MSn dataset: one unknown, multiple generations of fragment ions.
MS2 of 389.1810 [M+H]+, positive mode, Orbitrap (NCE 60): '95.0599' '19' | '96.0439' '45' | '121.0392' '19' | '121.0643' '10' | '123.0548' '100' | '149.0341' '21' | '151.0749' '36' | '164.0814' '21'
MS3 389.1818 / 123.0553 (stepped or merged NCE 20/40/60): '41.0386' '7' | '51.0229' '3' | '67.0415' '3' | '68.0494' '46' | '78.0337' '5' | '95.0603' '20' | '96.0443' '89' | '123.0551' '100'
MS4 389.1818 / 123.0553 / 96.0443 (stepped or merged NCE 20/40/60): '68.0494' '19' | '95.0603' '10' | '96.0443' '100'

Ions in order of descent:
C19H25N4O5+, minus C13H18N2O4 gives C6H7N2O+, minus CHN gives C5H6NO+
formula	C19H24N4O5
name	N-[(3,5-DIMETHOXYPHENYL)METHYL]-2-({5-[(ETHYLCARBAMOYL)AMINO]PYRIDIN-2-YL}OXY)ACETAMIDE
smiles	CCNC(=O)Nc1ccc(OCC(=O)NCc2cc(OC)cc(OC)c2)nc1
